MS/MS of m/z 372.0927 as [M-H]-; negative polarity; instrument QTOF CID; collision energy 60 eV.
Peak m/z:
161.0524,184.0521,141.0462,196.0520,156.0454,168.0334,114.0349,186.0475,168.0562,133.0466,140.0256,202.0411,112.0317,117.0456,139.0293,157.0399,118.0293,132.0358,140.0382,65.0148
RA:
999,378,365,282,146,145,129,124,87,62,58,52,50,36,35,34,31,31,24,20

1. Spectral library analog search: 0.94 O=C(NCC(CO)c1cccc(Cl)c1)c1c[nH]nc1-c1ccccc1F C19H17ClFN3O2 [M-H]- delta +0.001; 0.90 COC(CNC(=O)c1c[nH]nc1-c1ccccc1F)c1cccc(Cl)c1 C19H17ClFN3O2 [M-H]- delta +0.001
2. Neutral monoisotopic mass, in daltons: 373.0993
3. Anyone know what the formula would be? C19H17ClFN3O2
4. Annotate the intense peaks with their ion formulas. 184.0521 C10H6N3O-, 161.0524 C9H6FN2-, 141.0462 C9H5N2-
5. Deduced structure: O=C(NCC(CO)c1ccc(Cl)cc1)c1c[nH]nc1-c1ccccc1F
